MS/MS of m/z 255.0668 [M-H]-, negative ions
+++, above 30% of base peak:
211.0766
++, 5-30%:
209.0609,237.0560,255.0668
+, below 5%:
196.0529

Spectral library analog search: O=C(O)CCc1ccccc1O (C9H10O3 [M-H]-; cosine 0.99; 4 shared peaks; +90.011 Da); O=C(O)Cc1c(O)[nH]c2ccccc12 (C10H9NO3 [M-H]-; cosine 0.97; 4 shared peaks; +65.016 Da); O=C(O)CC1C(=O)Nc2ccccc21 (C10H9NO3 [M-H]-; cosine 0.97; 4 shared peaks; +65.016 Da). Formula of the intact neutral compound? C15H12O4. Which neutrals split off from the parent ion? H2O (water) to 237.0560, CO2 (carbon dioxide) to 211.0766, CH2O2 (formic acid (or H2O + CO)) to 209.0609. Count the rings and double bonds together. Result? 10. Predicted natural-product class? Shikimates and Phenylpropanoids / Coumarins. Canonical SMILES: O=C1OC(c2ccc(O)cc2)Cc2cccc(O)c21. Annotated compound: Hydrangenol. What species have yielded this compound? Hydrangea macrophylla, Hydrangea serrata and others. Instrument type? Orbitrap ID-X. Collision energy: 30% (normalized).
